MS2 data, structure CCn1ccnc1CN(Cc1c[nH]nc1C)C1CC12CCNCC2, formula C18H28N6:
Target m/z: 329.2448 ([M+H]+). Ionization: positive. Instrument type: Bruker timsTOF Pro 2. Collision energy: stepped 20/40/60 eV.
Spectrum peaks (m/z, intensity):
81.045 208 C4H5N2+
95.061 223 C5H7N2+
97.076 45 C5H9N2+
109.076 999 C6H9N2+
110.097 100 C7H12N+
126.102 72 C6H12N3+
235.192 806 C13H23N4+
329.245 137 C18H29N6+
CCS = 275.6
